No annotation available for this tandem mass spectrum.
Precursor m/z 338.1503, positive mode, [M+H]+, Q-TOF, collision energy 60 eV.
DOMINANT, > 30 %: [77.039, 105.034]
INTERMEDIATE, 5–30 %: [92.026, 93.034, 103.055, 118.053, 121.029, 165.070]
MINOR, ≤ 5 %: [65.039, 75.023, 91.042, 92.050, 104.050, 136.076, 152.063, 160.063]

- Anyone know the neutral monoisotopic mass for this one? 337.1426
- Formula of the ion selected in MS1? C19H20N3O3+
- Fragmentation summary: 118.053 C7H6N2+; 105.034 C7H5O+; 77.039 C6H5+
- Propose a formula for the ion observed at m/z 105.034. C7H5O+
- If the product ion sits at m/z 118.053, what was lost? C12H14NO3
- Signature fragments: 105.034 = benzoyl, 77.039 = phenyl
- Deduce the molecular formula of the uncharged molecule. C19H19N3O3
- Unsaturation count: 12
- What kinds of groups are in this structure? amide; benzene ring
- Structure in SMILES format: o1c(COc2cccc(C(=O)N(C)CC)c2)nnc1-c1ccccc1
